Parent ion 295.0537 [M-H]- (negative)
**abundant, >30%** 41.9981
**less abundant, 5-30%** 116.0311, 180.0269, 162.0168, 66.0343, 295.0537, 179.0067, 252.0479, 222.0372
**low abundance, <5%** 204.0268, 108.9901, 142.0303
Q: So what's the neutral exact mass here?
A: 296.0620
Q: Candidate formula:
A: C10H11F3N2O5
Q: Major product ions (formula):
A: 252.0479 C9H9F3NO4-, 222.0372 C8H7F3NO3-, 41.9981 CNO-
Q: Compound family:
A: Nucleosides, nucleotides, and analogues > Pyrimidine nucleosides > Pyrimidine 2-deoxyribonucleosides
Q: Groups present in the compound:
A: alcohol; pyrimidine; trifluoromethyl
Q: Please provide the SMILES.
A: n1(C2CC(O)C(CO)O2)cc(C(F)(F)F)c(=O)[nH]c1=O
Q: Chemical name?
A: Trifluridine
Q: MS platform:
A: Orbitrap ID-X
Q: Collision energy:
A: NCE 30
